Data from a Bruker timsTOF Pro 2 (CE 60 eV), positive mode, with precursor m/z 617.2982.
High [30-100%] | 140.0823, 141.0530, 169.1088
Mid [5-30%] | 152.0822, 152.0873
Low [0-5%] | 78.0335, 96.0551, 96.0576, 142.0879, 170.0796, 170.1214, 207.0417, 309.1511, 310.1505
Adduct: [2M+H]+
Formula: C15H18F2N4O
Smiles: CC(NCc1nnc2n1CCOCC2)c1ccc(F)cc1F
